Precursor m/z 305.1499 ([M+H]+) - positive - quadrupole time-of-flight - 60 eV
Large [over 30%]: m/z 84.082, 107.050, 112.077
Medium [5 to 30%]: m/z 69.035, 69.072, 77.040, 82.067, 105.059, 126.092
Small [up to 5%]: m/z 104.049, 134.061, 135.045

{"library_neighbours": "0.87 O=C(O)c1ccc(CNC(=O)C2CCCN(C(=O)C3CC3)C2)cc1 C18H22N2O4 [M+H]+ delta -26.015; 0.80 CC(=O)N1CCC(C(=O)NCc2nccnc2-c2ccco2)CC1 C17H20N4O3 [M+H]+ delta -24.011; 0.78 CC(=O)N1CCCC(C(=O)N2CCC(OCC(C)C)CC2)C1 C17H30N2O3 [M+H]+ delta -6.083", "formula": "C16H20N2O4", "precursor_ion": "C16H21N2O4+", "diagnostic_ions": "84.082 = tetrahydropyridinium (piperidine type), 77.040 = phenyl", "groups": "carboxylic acid; amide; benzene ring; piperidine", "name": "4-{[(1-acetylpiperidin-3-yl)formamido]methyl}benzoic acid", "smiles": "c1(CNC(=O)C2CCCN(C(C)=O)C2)ccc(C(=O)O)cc1"}
